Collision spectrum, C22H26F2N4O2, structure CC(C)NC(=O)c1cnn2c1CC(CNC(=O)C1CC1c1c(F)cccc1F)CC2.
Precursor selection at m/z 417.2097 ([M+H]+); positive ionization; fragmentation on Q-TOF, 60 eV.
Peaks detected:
106.066 [12]; 127.036 [55]; 133.045 [29]; 133.077 [7]; 153.052 [44]; 157.066 [10]; 161.072 [100]; 181.046 [18]; 204.077 [13]; 212.083 [19]; 213.090 [29]
CCS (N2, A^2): 200.7
